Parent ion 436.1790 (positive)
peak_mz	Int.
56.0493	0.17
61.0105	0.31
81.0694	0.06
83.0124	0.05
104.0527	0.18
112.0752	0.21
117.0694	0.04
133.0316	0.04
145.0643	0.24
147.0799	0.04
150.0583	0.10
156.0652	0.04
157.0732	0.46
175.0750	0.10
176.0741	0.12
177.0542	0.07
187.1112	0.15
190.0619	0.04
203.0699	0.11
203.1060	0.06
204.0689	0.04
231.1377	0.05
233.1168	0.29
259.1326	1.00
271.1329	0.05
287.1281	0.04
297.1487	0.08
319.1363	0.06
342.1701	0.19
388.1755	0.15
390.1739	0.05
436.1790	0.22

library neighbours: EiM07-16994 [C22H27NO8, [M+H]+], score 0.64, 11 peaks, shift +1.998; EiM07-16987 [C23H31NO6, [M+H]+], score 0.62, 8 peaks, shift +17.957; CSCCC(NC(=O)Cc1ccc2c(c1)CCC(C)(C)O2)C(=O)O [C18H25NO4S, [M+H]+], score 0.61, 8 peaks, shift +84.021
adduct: [M+H]+
candidate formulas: C22H29NO6S (+0.4 ppm), C14H25N7O9 (+0.8 ppm), C17H27ClF5N3O2 (+1.2 ppm), C15H35ClN3O5PS (-1.5 ppm), C17H30ClF4N3OS (-3.9 ppm); 82 CHNOPSFCl formulas within 5 ppm
formula: C22H29NO6S
fragments: 342.1701 C20H24NO4+; 259.1326 C16H19O3+; 233.1168 C14H17O3+; 157.0732 C7H11NO3+; 145.0643 C10H9O+; 112.0752 C6H10NO+; 104.0527 C4H10NS+; 61.0105 C2H5S+
rdbe: 9
class: Carboxylic acids and derivatives
groups: carboxylic acid; amide; thioether; benzene ring
name: EiM07-16990
smiles: CCCCc1cc(=O)oc2c(C)c(OC(C)C(=O)NC(CCSC)C(=O)O)ccc12
instrument: Orbitrap ID-X
collision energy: stepped or merged NCE 20/30/60
